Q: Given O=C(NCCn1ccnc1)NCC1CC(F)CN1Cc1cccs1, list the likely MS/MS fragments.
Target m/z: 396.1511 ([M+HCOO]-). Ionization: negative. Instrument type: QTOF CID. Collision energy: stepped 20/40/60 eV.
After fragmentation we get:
# m/z	abundance [%]	ion
67.030	18	C3H3N2-
209.102	3
219.057	5
282.110	14	C13H17FN3OS-
330.139	100	C16H20N5OS-
331.149	5
350.146	74	C16H21FN5OS-
396.151	20
Collision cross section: 196.8
